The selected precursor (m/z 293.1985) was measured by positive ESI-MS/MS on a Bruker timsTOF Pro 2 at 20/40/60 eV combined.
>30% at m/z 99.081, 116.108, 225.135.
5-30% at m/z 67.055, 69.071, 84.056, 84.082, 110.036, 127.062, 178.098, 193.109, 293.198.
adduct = [M+H]+
formula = C15H24N4O2
smiles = COCC1(NC(=O)Nc2cnn(C(C)C3CC3)c2)CCC1
